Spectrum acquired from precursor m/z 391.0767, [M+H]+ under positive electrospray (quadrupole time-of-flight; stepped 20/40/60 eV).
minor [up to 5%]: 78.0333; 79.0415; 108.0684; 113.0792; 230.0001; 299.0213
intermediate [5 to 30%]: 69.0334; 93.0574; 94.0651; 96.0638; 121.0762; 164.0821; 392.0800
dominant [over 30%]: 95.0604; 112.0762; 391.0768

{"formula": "C17H19BrN4O2", "smiles": "O=C(NCCNc1ccncc1)C1CCOC1c1cncc(Br)c1"}
